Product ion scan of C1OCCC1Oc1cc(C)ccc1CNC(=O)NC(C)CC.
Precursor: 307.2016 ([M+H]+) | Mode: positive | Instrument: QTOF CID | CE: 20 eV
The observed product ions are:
69.0338:5[C4H5O+] 123.0809:34[C8H11O+] 129.1035:7[C6H13N2O+] 135.0806:25[C9H11O+] 145.1012:14[C11H13+] 147.0811:18[C10H11O+] 149.0967:6[C10H13O+] 163.1117:7[C11H15O+] 173.0968:100[C12H13O+] 191.1072:84[C12H15O2+]
